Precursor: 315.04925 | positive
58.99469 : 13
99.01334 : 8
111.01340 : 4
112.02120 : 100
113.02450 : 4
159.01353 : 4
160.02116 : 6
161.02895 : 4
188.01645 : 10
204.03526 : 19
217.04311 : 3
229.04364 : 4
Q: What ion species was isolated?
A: [M]+
Q: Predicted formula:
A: C15H13N3OS2
Q: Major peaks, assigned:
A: 229.04364 C12H9N2OS+; 204.03526 C10H8N2OS+; 188.01645 C10H6NOS+; 160.02116 C9H6NS+; 159.01353 C9H5NS+; 112.02120 C5H6NS+; 111.01340 C5H5NS+; 99.01334 C4H5NS+
Q: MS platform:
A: Orbitrap ID-X
Q: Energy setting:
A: NCE 60%
